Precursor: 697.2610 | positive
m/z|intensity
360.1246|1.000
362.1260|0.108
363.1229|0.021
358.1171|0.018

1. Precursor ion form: [2M+Na]+
2. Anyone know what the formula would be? C17H23NO4S
3. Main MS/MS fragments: 360.1246 C17H23NNaO4S+
4. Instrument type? Bruker timsTOF Pro 2
5. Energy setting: 60 eV
6. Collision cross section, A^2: 251.2
